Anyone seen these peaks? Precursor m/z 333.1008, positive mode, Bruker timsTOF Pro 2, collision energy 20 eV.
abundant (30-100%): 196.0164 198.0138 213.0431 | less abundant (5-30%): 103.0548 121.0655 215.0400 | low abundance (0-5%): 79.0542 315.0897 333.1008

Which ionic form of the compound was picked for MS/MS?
[M+H]+
Which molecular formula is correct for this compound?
C17H17ClN2O3
Assign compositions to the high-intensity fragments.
213.0431 C9H10ClN2O2+, 196.0164 C9H7ClNO2+, 121.0655 C8H9O+, 103.0548 C8H7+
SMILES:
CC(=O)Nc1ccc(Cl)c(C(=O)NC(CO)c2ccccc2)c1
Chemical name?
2-chloro-5-acetamido-N-(2-hydroxy-1-phenylethyl)benzamide
